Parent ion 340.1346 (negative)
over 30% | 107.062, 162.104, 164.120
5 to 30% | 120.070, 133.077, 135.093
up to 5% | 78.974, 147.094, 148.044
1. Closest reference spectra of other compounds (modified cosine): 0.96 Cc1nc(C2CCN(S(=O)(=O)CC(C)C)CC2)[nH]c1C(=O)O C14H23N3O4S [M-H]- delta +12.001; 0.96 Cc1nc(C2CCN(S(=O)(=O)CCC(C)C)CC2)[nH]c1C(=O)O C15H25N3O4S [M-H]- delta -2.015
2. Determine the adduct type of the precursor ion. [M-H]-
3. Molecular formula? C15H23N3O4S
4. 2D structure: C1CC(CS(=O)(=O)N2CCC(c3nc(C)c(C(=O)O)[nH]3)CC2)C1
5. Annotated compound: 2-(1-cyclobutylmethanesulfonylpiperidin-4-yl)-4-methyl-1H-imidazole-5-carboxylic acid
6. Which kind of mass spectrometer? Bruker timsTOF Pro 2
7. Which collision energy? 60 eV
8. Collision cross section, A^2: 179.8
